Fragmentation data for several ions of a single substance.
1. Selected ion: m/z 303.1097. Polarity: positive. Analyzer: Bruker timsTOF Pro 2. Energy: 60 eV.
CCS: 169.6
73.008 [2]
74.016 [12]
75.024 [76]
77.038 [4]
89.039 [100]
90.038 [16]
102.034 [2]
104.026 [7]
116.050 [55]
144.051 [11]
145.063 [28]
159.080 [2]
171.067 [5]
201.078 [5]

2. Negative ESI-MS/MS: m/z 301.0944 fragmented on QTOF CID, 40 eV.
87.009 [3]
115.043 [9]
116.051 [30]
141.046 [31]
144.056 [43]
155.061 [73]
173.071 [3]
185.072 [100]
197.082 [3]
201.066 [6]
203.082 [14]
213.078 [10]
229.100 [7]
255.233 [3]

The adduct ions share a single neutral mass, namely 302.1024 from 303.1097 as [M+H]+, 302.1017 from 301.0944 as [M-H]-.
Anyone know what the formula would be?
C14H14N4O4
Label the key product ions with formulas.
from the [M+H]+ precursor, 201.078 C10H9N4O+, 116.050 C8H6N+, 89.039 C7H5+, 75.024 C6H3+, 74.016 C6H2+
Enter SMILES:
O=C(O)C1CN(C(=O)c2cccc(-n3ccnn3)c2)CCO1
